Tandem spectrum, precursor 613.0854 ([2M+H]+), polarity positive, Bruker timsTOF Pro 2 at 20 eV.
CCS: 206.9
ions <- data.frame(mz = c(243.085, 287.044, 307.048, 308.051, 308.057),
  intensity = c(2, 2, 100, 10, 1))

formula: C10H9F3N4O2S
